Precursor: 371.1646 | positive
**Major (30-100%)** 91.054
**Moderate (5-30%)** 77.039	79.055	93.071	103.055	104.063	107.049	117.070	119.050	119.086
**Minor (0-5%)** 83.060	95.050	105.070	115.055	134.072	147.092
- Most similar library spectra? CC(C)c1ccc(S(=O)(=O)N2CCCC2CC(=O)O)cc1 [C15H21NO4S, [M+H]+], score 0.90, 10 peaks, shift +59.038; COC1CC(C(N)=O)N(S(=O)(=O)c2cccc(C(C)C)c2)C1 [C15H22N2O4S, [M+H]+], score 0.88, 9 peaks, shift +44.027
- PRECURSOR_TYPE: [M+H]+
- What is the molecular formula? C17H26N2O5S
- Substructure-indicative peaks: 91.054 = benzyl/tropylium; 77.039 = phenyl
- Structure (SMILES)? CCOC(=O)N1CCN(S(=O)(=O)c2cc(C(C)C)ccc2OC)CC1
- Name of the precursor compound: ethyl 4-[2-methoxy-5-(propan-2-yl)benzenesulfonyl]piperazine-1-carboxylate
- MS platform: Bruker timsTOF Pro 2
- CE: 60 eV
